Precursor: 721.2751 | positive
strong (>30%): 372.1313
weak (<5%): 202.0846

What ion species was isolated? [2M+Na]+. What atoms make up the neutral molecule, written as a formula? C20H19N3O3. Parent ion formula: C40H38N6NaO6+. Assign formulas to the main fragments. 372.1313 C20H19N3NaO3+. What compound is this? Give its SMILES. Cc1nc2cc(NC(=O)c3ccccc3N(C)C(=O)C3CC3)ccc2o1. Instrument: Bruker timsTOF Pro 2. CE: stepped 20/40/60 eV. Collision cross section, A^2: 264.9.
